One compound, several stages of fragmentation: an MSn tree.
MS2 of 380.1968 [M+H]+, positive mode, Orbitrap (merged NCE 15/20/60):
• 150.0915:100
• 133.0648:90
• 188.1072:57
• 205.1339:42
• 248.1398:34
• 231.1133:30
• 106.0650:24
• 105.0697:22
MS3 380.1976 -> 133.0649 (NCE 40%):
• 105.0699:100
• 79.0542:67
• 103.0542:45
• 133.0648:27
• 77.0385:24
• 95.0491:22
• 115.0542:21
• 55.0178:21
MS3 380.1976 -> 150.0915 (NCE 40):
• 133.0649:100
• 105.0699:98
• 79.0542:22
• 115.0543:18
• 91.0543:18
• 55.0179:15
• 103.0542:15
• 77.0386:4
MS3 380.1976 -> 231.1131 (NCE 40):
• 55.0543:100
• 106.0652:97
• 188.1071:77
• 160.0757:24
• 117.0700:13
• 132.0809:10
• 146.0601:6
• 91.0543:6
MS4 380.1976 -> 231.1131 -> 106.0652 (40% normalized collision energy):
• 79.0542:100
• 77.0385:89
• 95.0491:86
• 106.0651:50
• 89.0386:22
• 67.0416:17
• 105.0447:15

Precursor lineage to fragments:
C22H26N3O3+ -(C13H17N3O2)-> C9H9O+
C22H26N3O3+ -(C13H14N2O2)-> C9H12NO+
C22H26N3O3+ -(C9H11NO)-> C13H15N2O2+ -(C6H7NO2)-> C7H8N+
Question: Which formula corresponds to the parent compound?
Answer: C22H25N3O3
Question: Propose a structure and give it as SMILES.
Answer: c1cc(CNC(=O)NC2c3ccccc3CC2O)cc(NC(=O)C2CCC2)c1
